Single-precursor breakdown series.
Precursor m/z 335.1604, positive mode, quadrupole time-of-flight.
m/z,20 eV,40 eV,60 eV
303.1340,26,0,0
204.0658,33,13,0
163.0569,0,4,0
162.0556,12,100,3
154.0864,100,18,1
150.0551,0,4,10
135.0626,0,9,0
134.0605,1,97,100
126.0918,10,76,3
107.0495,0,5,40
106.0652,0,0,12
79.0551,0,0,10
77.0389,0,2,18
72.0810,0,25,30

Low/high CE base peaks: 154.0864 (C8H12NO2+) / 134.0605 (C8H8NO+).
Adduct: [M+H]+
Fragments: 303.1340 C16H19N2O4+, 204.0658 C11H10NO3+, 162.0556 C9H8NO2+, 154.0864 C8H12NO2+, 150.0551 C8H8NO2+, 134.0605 C8H8NO+, 126.0918 C7H12NO+, 107.0495 C7H7O+
Formula: C17H22N2O5
Smiles: COC(=O)C(C)(C)N(C)C(=O)CCN1C(=O)COc2ccccc21
